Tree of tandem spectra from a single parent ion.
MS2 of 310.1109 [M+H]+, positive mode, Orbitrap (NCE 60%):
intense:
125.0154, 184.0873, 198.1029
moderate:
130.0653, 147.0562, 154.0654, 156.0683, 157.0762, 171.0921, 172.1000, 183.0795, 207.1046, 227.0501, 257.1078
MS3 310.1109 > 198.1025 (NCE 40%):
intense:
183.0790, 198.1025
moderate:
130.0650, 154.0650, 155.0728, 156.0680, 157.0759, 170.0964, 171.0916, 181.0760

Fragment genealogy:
C18H17ClN3+ -(C6H5Cl)-> C12H12N3+
1. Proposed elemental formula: C18H16ClN3
2. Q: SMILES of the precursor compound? Cc1cc2n(n1)C(c1ccc(Cl)cc1)Nc1c(C)cccc1-2
